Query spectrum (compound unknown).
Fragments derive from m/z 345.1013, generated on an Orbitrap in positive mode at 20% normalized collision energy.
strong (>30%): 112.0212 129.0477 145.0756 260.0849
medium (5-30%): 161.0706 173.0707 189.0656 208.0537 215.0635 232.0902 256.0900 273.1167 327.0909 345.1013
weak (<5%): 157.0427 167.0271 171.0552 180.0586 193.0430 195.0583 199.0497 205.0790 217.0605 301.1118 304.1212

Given [M+H]+, one obtains M = 345.1013 - 1.0073 = 344.0940 Da.
5 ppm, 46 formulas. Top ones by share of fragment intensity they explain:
C16H16N4O3S -0.8 ppm, 99%
C10H17N8O2PS +2.2 ppm, 94%
C13H17FN4O4S -4.2 ppm, 94%
m/z 273.1167 is explained by C16H16N4O3S as C14H17N4S+; no subformula of C10H17N8O2PS matches it.
The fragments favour C16H16N4O3S (-0.8 ppm; RDBE 11).
Breaking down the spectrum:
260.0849 C13H14N3OS+, loss of C3H3NO2
189.0656 C10H9N2O2+, loss of C6H8N2OS
145.0756 C9H9N2+, loss of C7H8N2O3S
129.0477 C5H9N2S+, loss of C11H8N2O3
112.0212 C5H6NS+, loss of C11H11N3O3
Substructure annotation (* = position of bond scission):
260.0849 *C(C(=O)NCc1nc(C)cs1)N(*)c1ccccc1
189.0656 *C1CC(C(=O)O)=NN1c1ccccc1
145.0756 *C1=NN(c2ccccc2)C(*)C1
129.0477 *NCc1nc(C)cs1
Annotated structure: 5-{[(4-methyl-1,3-thiazol-2-yl)methyl]carbamoyl}-1-phenyl-4,5-dihydro-1H-pyrazole-3-carboxylic acid (C16H16N4O3S), Cc1csc(CNC(=O)C2CC(C(=O)O)=NN2c2ccccc2)n1
